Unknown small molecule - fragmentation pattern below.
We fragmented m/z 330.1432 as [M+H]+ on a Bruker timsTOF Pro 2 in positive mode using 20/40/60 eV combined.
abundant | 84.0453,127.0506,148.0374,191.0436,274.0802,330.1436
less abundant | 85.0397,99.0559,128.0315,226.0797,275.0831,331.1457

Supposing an [M+H]+ ion, M works out to 330.1432 - 1.0073 = 329.1359 Da.
Accurate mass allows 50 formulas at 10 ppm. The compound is C15H18F3N3O2 (+2.5 ppm, 7 rings plus double bonds).
Consistent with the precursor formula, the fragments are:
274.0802 C11H11F3N3O2+, loss of butene (C4H8)
191.0436 C7H6F3N2O+, loss of C8H13NO
148.0374 C6H5F3N+, loss of C9H14N2O2
127.0506 C5H7N2O2+, loss of C10H12F3N
84.0453 C4H6NO+, loss of C11H13F3N2O
Product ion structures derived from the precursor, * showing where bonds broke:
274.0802 *N1CC(NC(=O)c2ccncc2C(F)(F)F)CC1=O
191.0436 *NC(=O)c1ccncc1C(F)(F)F
148.0374 *c1ccncc1C(F)(F)F
127.0506 *C(=O)NC1CC(=O)N(*)C1
Spectrum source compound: FC(F)(F)c1cnccc1C(=O)NC1CC(=O)N(C(C)(C)C)C1, C15H18F3N3O2.
